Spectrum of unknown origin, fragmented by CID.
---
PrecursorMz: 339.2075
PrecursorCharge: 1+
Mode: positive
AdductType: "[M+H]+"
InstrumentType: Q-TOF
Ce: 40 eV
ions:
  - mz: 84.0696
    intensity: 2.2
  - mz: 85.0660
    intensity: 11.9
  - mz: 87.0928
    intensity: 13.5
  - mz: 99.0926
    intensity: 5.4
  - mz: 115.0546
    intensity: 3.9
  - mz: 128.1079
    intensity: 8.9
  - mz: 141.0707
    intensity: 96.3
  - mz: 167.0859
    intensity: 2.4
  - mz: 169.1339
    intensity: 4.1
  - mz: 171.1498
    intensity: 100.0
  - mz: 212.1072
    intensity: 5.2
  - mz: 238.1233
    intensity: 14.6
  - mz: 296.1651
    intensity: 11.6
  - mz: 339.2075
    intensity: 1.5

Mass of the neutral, [M+H]+ basis: 339.2075 - 1.0073 = 338.2002 Da
Got 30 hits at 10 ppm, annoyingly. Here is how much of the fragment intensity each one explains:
C12H28FN6O2P +2.0 ppm, 85%
C21H26N2O2 +2.4 ppm, 85%
C11H24F2N8O2 +3.5 ppm, 49%
C13H30N4O4S +4.3 ppm, 48%
C14H23FN8O +6.9 ppm, 78%
Tie-break: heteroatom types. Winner C21H26N2O2 (+2.4 ppm, RDBE 10); runner-up C12H28FN6O2P needs more element kinds.
Fragments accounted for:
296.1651 C19H22NO2+, loss of C2H5N
238.1233 C16H16NO+, loss of C5H11NO
171.1498 C9H19N2O+, loss of C12H8O
141.0707 C11H9+, loss of C10H18N2O2
128.1079 C7H14NO+, loss of C14H13NO
87.0928 C4H11N2+, loss of C17H16O2
85.0660 C5H9O+, loss of C16H18N2O
Bond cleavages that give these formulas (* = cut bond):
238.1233 *CCN(CC*)C(=O)Cc1ccc2ccccc2c1
171.1498 *N1CCN(CC2CCCO2)CC1
141.0707 *Cc1ccc2ccccc2c1
87.0928 *N1CCN(*)CC1
Assigned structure O=C(Cc1ccc2ccccc2c1)N1CCN(CC2CCCO2)CC1; molecular formula C21H26N2O2.
